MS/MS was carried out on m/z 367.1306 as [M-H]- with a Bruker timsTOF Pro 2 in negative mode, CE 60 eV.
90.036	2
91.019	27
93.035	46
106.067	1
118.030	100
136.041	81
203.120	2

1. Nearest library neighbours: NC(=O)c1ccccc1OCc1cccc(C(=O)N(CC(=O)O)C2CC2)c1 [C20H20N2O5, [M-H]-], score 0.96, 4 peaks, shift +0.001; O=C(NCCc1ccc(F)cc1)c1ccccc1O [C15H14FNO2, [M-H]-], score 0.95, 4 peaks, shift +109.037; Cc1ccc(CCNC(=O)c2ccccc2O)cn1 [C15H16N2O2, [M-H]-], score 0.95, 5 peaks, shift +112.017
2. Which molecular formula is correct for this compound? C20H20N2O5
3. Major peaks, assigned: 136.041 C7H6NO2-, 118.030 C7H4NO-, 93.035 C6H5O-, 91.019 C6H3O-
4. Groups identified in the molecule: carboxylic acid, amide, benzene ring, pyrrolidine
5. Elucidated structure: NC(=O)c1ccccc1OCc1cccc(C(=O)N2CCCC2C(=O)O)c1
